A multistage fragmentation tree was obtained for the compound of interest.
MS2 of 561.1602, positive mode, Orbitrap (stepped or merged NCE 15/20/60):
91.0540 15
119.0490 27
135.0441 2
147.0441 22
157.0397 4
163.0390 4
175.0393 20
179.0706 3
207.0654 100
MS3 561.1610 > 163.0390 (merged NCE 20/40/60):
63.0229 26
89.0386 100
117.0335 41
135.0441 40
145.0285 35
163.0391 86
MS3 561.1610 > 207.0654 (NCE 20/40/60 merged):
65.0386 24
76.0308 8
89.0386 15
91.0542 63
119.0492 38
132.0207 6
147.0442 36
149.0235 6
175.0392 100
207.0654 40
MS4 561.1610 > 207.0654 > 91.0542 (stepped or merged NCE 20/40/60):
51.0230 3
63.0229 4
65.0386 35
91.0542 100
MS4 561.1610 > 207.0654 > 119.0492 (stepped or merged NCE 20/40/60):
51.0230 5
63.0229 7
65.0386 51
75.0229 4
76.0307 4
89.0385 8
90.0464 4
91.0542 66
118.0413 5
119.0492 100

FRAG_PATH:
C27H29O13+ -(C18H22O10)-> C9H7O3+
C27H29O13+ -(C16H18O9)-> C11H11O4+ -(C4H4O4)-> C7H7+
C27H29O13+ -(C16H18O9)-> C11H11O4+ -(C3H4O3)-> C8H7O+
adduct: [M+H]+
formula: C27H28O13
class: Organic oxygen compounds > Organooxygen compounds > Alcohols and polyols
np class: Shikimates and Phenylpropanoids / Phenylpropanoids (C6-C3)
name: 5-O-caffeoyl-4-O-sinapoylquinic acid
smiles: COc1cc(C=CC(=O)OC2C(O)CC(O)(C(=O)O)CC2OC(=O)C=Cc2ccc(O)c(O)c2)cc(OC)c1O
main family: Rubiaceae
